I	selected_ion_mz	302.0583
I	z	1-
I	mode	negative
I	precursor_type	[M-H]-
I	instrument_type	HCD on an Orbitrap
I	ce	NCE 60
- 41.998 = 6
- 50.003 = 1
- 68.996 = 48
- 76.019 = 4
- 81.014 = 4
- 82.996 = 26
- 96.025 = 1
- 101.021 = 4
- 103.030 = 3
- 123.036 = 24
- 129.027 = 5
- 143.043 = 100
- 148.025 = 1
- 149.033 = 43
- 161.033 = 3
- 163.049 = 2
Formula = C12H12F3N3OS
Smiles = n1(CC(=O)NCc2cccs2)nc(C(F)(F)F)cc1C
Name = 2-[5-methyl-3-(trifluoromethyl)-1H-pyrazol-1-yl]-N-(2-thienylmethyl)acetamide
